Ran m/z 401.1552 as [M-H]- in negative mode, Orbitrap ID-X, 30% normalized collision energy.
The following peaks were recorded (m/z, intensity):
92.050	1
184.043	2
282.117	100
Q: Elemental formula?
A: C21H26N2O4S
Q: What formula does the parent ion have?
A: C21H25N2O4S-
Q: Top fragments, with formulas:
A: 282.117 C14H20NO3S-
Q: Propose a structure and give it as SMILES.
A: C1CC(NS(=O)(=O)c2cc(C)ccc2C)CC(OC(=O)Nc2ccccc2)C1
